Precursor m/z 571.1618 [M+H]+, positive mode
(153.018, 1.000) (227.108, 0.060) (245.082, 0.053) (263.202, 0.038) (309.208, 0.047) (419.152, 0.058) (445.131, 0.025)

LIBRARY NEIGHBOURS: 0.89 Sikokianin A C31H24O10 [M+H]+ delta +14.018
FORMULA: C32H26O10
FRAGMENTS: 419.152 C25H23O6+; 245.082 C14H13O4+; 227.108 C15H15O2+; 153.018 C7H5O4+
CLASS: Phenylpropanoids and polyketides > Flavonoids > Biflavonoids and polyflavonoids
NP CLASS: Shikimates and Phenylpropanoids / Flavonoids / Flavanones
GROUPS: ketone; phenol; methoxy; benzene ring
NAME: (-)-CHAMAEJASMENIN B
SMILES: c1cc(C2Oc3cc(O)cc(O)c3C(=O)C2C2C(=O)c3c(O)cc(O)cc3OC2c2ccc(OC)cc2)ccc1OC
INSTRUMENT: Orbitrap ID-X
COLLISION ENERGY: 15% (normalized)
